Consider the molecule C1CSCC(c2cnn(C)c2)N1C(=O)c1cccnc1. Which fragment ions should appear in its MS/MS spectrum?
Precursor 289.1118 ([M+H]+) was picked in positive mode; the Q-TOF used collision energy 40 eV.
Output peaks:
78.035:261 (C5H4N+); 79.042:101 (C5H5N+); 95.061:129 (C5H7N2+); 106.030:591 (C6H4NO+); 106.053:104 (C6H6N2+); 108.045:393 (C6H6NO+); 122.073:169 (C6H8N3+); 135.056:1000 (C7H7N2O+); 139.034:216 (C6H7N2S+); 149.072:154 (C8H9N2O+); 181.044:119 (C8H9N2OS+); 182.076:215 (C8H12N3S+)
